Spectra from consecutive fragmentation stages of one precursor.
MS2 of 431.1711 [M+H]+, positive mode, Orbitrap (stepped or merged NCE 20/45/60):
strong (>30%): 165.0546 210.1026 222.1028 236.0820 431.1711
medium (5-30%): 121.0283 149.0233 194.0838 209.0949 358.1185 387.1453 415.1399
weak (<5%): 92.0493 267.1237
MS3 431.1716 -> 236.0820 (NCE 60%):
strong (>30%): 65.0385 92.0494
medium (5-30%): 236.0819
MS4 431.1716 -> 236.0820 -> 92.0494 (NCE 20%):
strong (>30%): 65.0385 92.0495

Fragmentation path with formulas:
C24H23N4O4+ -(C10H13NO3)-> C14H10N3O+ -(C8H4N2O)-> C6H6N+
- Deduce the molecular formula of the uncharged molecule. C24H22N4O4
- Top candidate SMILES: n1cn(-c2ccc(NC(=O)CNC(=O)c3ccc(OC)c(OC)c3)cc2)c2ccccc12
